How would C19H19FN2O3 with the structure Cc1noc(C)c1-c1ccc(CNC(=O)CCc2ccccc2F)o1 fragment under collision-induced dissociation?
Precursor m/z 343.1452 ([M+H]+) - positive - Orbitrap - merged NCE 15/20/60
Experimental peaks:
43.018:26[C2H3O+] 79.054:45[C6H7+] 95.049:23 103.054:82[C8H7+] 106.065:44[C7H8N+] 109.044:23[C7H6F+] 123.060:99[C8H8F+] 133.052:111[C8H7NO+] 134.060:686[C8H8NO+] 138.994:22 148.075:22[C9H10NO+] 158.060:23[C10H8NO+] 176.070:999[C10H10NO2+] 180.113:52 193.097:858[C10H13N2O2+] 343.142:99[C19H20FN2O3+]
